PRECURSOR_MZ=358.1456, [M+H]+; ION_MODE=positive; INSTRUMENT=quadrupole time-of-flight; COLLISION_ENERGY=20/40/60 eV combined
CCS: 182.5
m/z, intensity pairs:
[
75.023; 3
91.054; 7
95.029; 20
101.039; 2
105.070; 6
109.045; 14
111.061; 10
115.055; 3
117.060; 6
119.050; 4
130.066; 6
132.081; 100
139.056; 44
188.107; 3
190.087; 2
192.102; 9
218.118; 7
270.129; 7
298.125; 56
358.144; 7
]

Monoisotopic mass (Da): 357.1376. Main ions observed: 298.125 C18H17FNO2+; 139.056 C8H8FO+; 111.061 C7H8F+; 109.045 C7H6F+; 95.029 C6H4F+. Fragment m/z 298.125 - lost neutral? C2H4O2. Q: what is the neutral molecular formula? C20H20FNO4. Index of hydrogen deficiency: 11. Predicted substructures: ester, amide, methoxy, benzene ring, aryl fluoride. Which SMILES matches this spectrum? N1(C(=O)C(C)Oc2cccc(F)c2)CCc2ccccc2C1C(=O)OC.
